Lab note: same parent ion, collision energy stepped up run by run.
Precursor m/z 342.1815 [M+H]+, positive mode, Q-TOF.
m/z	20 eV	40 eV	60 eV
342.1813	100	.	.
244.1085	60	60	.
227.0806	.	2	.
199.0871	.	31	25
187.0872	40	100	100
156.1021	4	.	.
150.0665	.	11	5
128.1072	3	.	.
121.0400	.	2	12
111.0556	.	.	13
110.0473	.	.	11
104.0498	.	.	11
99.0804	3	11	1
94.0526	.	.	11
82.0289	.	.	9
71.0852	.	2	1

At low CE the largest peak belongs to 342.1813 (C19H24N3O3+); by high CE, 187.0872 (C11H11N2O+) is largest.
Question: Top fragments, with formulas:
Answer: 244.1085 C13H14N3O2+; 199.0871 C12H11N2O+; 187.0872 C11H11N2O+; 150.0665 C7H8N3O+; 121.0400 C6H5N2O+; 111.0556 C5H7N2O+; 110.0473 C5H6N2O+; 104.0498 C7H6N+
Question: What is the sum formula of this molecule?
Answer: C19H23N3O3
Question: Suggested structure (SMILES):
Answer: CC(C)(C)CC(=O)NCC(=O)Nc1cnccc1Oc1ccccc1
